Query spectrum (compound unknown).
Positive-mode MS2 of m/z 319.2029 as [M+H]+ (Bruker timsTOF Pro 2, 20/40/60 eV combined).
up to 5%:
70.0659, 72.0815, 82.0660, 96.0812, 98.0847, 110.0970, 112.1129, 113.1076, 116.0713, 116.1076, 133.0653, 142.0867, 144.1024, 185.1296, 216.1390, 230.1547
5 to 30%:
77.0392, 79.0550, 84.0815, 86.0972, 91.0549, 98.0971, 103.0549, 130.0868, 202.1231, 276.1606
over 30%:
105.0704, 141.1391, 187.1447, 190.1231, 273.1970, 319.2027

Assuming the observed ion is [M+H]+, M is 319.2029 - 1.0073 = 318.1956 Da.
Candidate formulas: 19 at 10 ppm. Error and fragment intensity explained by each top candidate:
C11H26N8OS +1.9 ppm, 43%
C18H26N2O3 +4.0 ppm, 89%
C12H27N6O2P +7.3 ppm, 60%
C13H24F2N6O -7.4 ppm, 58%
C11H23FN8O2 +8.9 ppm, 71%
Top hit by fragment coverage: C18H26N2O3 [+4.0 ppm, RDBE 7]
Proposed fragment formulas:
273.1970 C17H25N2O+, loss of formic acid (or H2O + CO) (CH2O2)
190.1231 C12H16NO+, loss of C6H11NO2
187.1447 C9H19N2O2+, loss of C9H8O
141.1391 C8H17N2+, loss of C10H10O3
105.0704 C8H9+, loss of C10H18N2O3
91.0549 C7H7+, loss of C11H20N2O3; benzyl/tropylium
84.0815 C5H10N+, loss of C13H17NO3
Bond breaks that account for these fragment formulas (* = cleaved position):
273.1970 *C(CC)N1CCCN(C(=O)CCc2ccccc2)CC1
187.1447 *N1CCCN(C(CC)C(=O)O)CC1
141.1391 *C(CC)N1CCCN(*)CC1
105.0704 *CCc1ccccc1
The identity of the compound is CCC(C(=O)O)N1CCCN(C(=O)CCc2ccccc2)CC1, formula C18H26N2O3.
